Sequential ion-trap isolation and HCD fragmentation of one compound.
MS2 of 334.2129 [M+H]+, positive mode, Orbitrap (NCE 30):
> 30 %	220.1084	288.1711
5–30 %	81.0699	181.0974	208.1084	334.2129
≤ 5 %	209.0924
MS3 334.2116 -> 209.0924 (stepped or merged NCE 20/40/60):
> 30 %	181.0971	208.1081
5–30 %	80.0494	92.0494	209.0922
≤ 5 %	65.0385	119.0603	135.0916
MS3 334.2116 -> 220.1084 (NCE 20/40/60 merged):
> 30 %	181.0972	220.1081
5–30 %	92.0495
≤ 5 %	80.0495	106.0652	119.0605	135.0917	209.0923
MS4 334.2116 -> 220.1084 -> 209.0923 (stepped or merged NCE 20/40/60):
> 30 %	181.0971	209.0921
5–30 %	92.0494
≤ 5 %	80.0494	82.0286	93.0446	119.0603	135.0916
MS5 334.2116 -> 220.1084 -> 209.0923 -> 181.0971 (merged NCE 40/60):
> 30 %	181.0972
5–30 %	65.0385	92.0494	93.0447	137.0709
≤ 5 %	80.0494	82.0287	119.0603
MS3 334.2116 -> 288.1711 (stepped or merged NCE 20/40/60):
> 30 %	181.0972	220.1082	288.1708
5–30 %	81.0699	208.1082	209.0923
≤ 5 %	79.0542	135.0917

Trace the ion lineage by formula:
C18H28N3O3+ -(C7H14O)-> C11H14N3O2+
C18H28N3O3+ -(C2H6O)-> C16H22N3O2+
{"formula": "C18H27N3O3", "smiles": "CCOC1(C)CCN(C(=O)c2cc(N3CCOCC3)ccn2)CC1"}
